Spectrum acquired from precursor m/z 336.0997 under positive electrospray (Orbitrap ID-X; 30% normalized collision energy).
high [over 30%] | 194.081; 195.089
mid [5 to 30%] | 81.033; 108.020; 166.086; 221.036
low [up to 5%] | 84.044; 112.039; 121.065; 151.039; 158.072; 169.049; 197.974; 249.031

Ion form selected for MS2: [M+H]+. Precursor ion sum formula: C17H19ClNO4+. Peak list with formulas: 195.089 C10H13NO3+; 194.081 C10H12NO3+; 81.033 C5H5O+. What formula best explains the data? C17H18ClNO4. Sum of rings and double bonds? 9. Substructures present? amide; benzene ring; morpholine; furan; aryl chloride. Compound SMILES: O(Cc1ccc(C(=O)N2CCOCC2)o1)c1ccc(Cl)c(C)c1.
